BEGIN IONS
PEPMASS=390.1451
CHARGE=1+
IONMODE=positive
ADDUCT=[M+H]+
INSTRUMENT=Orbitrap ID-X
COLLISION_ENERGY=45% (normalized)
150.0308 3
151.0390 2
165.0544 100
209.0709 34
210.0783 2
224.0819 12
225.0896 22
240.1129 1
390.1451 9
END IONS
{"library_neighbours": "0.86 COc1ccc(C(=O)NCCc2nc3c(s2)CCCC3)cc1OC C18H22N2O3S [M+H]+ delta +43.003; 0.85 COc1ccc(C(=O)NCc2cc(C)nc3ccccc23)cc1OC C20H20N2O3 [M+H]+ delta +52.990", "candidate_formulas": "C22H19N3O4 (+0.7 ppm), C20H21F2N3OS (+1.2 ppm), C20H24NO5P (-3.6 ppm), C17H28ClN3OS2 (+4.1 ppm), C15H16FN9O3 (+4.7 ppm); 58 CHNOPSFCl formulas within 5 ppm", "formula": "C22H19N3O4", "groups": "amide, methoxy, benzene ring, pyridine", "smiles": "COc1cccc(OC)c1C(=O)NCc1ccc(-c2nc3ncccc3o2)cc1", "name": "2,6-dimethoxy-N-(4-[1,3]oxazolo[4,5-b]pyridin-2-ylbenzyl)benzamide"}
